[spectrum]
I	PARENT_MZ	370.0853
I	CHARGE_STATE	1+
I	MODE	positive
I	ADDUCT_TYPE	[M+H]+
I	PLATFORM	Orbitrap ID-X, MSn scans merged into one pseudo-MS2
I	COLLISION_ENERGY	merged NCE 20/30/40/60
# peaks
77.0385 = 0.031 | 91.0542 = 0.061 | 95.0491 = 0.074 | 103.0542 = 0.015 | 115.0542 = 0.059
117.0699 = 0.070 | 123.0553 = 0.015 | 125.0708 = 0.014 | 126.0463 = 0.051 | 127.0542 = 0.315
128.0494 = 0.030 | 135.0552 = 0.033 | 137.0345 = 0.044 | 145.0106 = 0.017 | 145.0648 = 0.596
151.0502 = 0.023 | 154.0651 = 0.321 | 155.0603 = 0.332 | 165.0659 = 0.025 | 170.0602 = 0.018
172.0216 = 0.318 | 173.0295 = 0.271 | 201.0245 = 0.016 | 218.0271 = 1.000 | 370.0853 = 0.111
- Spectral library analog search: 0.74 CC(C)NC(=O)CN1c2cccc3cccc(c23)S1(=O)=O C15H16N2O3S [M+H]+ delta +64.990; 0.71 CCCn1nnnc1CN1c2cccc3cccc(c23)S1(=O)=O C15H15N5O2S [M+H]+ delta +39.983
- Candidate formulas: C8H19ClF2N5O5P (0.0 ppm), C18H15N3O4S (-0.8 ppm), C11H20F4NO4PS (-1.8 ppm), C18H21ClFNS2 (-2.1 ppm), C13H18F2NO7P (-2.4 ppm); 65 CHNOPSFCl formulas within 5 ppm
- What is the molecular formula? C18H15N3O4S
- Main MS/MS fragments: 218.0271 C11H8NO2S+, 173.0295 C10H7NS+, 172.0216 C10H6NS+, 154.0651 C11H8N+, 127.0542 C10H7+
- Which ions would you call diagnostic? 77.0385 = phenyl
- Proposed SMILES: COc1ncccc1NC(=O)CN1c2cccc3cccc(c23)S1(=O)=O
